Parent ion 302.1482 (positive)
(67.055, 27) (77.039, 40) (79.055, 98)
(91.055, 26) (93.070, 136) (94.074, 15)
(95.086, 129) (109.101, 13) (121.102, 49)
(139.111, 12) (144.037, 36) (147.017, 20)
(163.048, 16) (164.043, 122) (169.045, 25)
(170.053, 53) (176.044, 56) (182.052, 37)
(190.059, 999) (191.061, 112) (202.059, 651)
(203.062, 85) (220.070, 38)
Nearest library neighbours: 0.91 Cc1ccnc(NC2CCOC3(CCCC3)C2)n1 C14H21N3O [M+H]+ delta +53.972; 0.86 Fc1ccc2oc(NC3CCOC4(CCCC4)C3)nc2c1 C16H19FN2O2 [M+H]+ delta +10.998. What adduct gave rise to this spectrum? [M+H]+. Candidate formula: C14H18F3N3O. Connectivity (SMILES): FC(F)(F)c1ccnc(NC2CCOC3(CCCC3)C2)n1. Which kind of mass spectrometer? Bruker timsTOF Pro 2. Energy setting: 40 eV. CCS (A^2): 164.0.
